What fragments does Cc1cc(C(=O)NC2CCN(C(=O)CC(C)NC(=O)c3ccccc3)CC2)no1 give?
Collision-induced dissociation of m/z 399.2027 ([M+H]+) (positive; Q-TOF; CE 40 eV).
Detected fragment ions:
No.,m/z,intensidade
1,77.0399,6
2,84.0819,15
3,105.0346,100
4,122.0612,20
5,139.0503,2
6,148.0764,33
7,190.0872,11
8,193.0982,4
9,210.1244,30
10,236.1032,5
Ion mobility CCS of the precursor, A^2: 200.9
